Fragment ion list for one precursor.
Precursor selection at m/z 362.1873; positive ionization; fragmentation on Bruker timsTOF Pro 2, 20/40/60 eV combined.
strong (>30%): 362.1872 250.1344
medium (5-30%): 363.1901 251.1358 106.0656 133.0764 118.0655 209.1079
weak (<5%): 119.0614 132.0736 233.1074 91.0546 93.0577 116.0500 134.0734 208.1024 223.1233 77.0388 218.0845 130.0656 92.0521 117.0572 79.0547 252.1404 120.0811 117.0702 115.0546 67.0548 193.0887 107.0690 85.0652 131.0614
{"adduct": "[M+H]+", "precursor_ion": "C22H24N3O2+", "fragments": "250.1344 C16H16N3+, 233.1074 C16H13N2+, 93.0577 C6H7N+, 91.0546 C7H7+", "formula": "C22H23N3O2", "groups": "amide; benzene ring; pyrazole", "smiles": "Cc1cccc(-c2cc(NC(=O)C3CCOCC3)n(-c3ccccc3)n2)c1"}
